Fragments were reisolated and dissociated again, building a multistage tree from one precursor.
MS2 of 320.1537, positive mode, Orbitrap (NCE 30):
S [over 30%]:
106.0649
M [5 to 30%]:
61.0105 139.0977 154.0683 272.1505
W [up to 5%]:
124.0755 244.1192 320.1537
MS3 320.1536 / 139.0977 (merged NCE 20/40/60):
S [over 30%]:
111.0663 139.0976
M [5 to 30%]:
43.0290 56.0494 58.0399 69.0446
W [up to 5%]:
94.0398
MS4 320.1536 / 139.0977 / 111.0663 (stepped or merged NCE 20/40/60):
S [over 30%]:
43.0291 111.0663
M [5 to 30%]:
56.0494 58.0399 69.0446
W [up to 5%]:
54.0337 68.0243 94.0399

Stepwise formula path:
C15H22N5OS+, minus C9H11NOS gives C6H11N4+, minus C2H4 gives C4H7N4+
adduct: [M+H]+
formula: C15H21N5OS
smiles: C(CC(C(=O)Nc1n[nH]c(C2CCC2)n1)n1cccc1)SC
